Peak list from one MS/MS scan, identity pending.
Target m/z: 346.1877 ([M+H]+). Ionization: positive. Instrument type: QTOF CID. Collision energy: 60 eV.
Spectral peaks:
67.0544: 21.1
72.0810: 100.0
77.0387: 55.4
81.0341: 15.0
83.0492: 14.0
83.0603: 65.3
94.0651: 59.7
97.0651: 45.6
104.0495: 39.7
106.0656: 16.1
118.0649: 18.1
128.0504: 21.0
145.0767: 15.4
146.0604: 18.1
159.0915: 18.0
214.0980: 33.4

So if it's [M+H]+, the molecule itself is 346.1877 - 1.0073 = 345.1804 Da.
Mass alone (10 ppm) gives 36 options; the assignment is C17H23N5O3, error +1.0 ppm, RDBE 9.
Assigned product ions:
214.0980 C12H12N3O+, loss of C5H12N2O2
83.0603 C4H7N2+, loss of C13H17N3O3
77.0387 C6H5+, loss of C11H19N5O3; phenyl
72.0810 C4H10N+, loss of C13H14N4O3; valine immonium
67.0544 C5H7+, loss of C12H17N5O3
For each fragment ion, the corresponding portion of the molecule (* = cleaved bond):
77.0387 *c1ccccc1
72.0810 *NC(*)C(C)C
Confirmed: c1cccc(-n2c(=O)c(NC(=O)C(NC(N)=O)C(C)C)c(C)n2C)c1 (C17H23N5O3).
